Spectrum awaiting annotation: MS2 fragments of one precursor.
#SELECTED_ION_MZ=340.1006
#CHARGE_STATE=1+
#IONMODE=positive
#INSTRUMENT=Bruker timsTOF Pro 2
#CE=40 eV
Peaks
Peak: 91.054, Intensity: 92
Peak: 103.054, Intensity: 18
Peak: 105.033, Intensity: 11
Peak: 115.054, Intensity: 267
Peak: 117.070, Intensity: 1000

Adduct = [M+H]+
Precursor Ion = C19H18NO3S+
Fragments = 117.070 C9H9+; 115.054 C9H7+; 91.054 C7H7+
Diagnostic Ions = 91.054 = benzyl/tropylium
Formula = C19H17NO3S
Groups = sulfone, benzene ring
Smiles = O=S(=O)(CC=Cc1ccccc1)Cc1coc(-c2ccccc2)n1
